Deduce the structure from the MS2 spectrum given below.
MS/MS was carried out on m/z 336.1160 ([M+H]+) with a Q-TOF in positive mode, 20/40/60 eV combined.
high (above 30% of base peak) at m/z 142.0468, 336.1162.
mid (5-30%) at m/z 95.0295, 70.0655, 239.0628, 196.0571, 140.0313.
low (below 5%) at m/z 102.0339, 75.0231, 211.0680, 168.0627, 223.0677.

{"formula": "C16H15F2N3O3", "smiles": "O=C1N2CCCC2C(=O)N1C1CCN(c2c(F)cccc2F)C1=O", "name": "(7aS)-2-[1-(2,6-difluorophenyl)-2-oxopyrrolidin-3-yl]-hexahydro-1H-pyrrolo[1,2-c]imidazole-1,3-dione"}
